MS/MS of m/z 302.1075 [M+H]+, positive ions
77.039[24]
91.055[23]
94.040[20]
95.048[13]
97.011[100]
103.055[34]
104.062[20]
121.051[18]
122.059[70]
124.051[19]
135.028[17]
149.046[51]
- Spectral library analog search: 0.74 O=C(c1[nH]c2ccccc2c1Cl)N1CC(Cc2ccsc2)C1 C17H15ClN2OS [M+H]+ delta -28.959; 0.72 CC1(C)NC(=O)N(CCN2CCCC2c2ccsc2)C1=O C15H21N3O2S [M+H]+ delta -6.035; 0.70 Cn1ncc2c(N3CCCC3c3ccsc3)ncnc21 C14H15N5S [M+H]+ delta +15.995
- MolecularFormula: C14H15N5OS
- Propose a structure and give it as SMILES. Cn1ncc2c(=O)[nH]c(N3CCCC3c3cccs3)nc21
- Instrument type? Bruker timsTOF Pro 2
- CE: 60 eV
- CCS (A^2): 168.5
